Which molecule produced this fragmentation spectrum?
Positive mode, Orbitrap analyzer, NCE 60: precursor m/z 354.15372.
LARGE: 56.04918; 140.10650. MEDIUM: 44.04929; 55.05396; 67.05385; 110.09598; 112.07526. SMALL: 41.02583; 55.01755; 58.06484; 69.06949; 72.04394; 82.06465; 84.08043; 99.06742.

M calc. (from [M+H]+): 354.15372 - 1.0073 = 353.1464 Da
29 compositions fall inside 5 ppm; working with C16H18F3N5O (+0.3 ppm; RDBE 9).
Explained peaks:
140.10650 C8H14NO+, loss of C8H5F3N4
112.07526 C6H10NO+, loss of C10H9F3N4
110.09598 C7H12N+, loss of C9H7F3N4O
56.04918 C3H6N+, loss of C13H13F3N4O
44.04929 C2H6N+, loss of C14H13F3N4O
Annotated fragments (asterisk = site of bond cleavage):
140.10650 *CN1CCOC2(CCC2)C1
Solution: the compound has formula C16H18F3N5O and SMILES FC(F)(F)c1ccc(-n2nnnc2CN2CCOC3(CCC3)C2)cc1.
Positional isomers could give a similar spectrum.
